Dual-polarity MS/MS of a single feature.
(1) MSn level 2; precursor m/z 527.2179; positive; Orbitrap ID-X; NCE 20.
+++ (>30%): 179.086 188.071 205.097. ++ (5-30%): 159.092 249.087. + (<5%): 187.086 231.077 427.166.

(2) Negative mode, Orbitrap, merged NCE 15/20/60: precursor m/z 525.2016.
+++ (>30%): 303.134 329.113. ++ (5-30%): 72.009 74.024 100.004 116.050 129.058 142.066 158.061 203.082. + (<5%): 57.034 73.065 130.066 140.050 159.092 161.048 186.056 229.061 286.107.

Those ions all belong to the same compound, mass 526.2106 from 527.2179 as [M+H]+; 526.2089 from 525.2016 as [M-H]-.
Deduce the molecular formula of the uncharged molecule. C31H30N2O6. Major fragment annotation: from the [M+H]+ precursor, 249.087 C12H13N2O4+; 205.097 C11H13N2O2+; 188.071 C11H10NO2+; 179.086 C14H11+; 159.092 C10H11N2+. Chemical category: Benzenoids / Fluorenes. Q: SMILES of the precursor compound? CC(C)(C)OC(=O)n1cc(CC(NC(=O)OCC2c3ccccc3-c3ccccc32)C(=O)O)c2ccccc21.
